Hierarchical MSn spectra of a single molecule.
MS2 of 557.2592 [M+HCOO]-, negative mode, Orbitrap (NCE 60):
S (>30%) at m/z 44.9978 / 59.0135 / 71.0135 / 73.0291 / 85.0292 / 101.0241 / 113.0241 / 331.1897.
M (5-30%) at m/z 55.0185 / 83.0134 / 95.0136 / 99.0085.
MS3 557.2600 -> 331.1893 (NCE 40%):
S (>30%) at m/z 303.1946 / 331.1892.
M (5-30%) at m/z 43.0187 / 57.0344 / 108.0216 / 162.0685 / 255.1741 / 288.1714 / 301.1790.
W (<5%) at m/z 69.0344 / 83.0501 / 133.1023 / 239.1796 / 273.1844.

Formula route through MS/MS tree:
C27H41O12- -(C7H14O8)-> C20H27O4-
Formula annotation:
C26H40O10
Natural-product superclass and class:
Terpenoids > Diterpenoids > Labdane diterpenoids
Proposed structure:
C=C1CCC2C(C)(CO)C(OC3OC(CO)C(O)C(O)C3O)CCC2(C)C1CC=C1C(=O)OCC1O
Molecule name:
3-O-beta-D-Glucopyranosylandrographolide
